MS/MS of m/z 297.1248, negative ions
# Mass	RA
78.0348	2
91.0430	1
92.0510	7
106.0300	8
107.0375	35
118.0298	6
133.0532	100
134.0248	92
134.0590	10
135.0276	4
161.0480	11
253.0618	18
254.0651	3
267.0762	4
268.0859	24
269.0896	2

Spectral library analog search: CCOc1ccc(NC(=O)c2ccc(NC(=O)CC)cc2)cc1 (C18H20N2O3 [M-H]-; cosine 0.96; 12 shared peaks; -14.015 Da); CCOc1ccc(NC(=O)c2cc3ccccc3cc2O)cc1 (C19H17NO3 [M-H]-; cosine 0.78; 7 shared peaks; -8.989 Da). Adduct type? [M-H]-. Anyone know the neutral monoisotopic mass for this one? 298.1317. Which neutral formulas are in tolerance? C17H18N2O3 (+1.1 ppm), C15H20F2N2S (+1.8 ppm), C14H19FN2O4 (-2.7 ppm), C11H19N6O2P (+4.6 ppm); 33 CHNOPSFCl formulas within 10 ppm. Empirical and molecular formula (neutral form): C17H18N2O3. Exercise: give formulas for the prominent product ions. 134.0248 C7H4NO2-, 133.0532 C8H7NO-, 107.0375 C6H5NO-. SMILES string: CCOc1ccc(NC(=O)c2ccc(NC(C)=O)cc2)cc1. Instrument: Bruker timsTOF Pro 2. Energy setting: 40 eV. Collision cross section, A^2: 182.0.
